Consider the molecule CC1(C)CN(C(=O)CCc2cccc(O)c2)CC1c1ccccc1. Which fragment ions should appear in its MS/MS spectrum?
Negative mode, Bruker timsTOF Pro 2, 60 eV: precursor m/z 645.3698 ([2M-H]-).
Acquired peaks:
# major (> 30 %)
322.182 [C21H24NO2-]
# moderate (5–30 %)
176.071 [C10H10NO2-]
CCS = 253.7
